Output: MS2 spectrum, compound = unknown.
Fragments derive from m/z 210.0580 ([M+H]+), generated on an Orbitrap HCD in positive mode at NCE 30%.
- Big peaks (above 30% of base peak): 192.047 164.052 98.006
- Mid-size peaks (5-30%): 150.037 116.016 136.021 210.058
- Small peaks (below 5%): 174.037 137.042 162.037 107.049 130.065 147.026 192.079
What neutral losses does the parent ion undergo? H2O (water) to 192.047; CH2O2 (formic acid (or H2O + CO)) to 164.052; C3H6O2 (C3H6O2 (methyl acetate or propionic acid)) to 136.021
Assigned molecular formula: C10H11NO2S
2D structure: O=C(O)C1C2CCC1(c1cscn1)C2
